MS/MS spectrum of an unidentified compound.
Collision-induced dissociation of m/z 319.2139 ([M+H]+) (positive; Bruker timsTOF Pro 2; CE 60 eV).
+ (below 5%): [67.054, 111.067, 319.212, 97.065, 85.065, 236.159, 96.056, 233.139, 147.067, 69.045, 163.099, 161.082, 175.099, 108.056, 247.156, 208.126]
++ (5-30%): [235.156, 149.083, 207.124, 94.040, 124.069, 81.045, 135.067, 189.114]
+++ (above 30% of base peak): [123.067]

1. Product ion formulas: 235.156 C12H19N4O+, 207.124 C10H15N4O+, 149.083 C7H9N4+, 123.067 C5H7N4+, 94.040 C4H4N3+
2. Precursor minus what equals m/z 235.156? C5H8O
3. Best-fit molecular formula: C17H26N4O2
4. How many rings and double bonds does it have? 7
5. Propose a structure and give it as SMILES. n1ccc(NC2CCCOC2)nc1N1CCC2OCCCC2C1
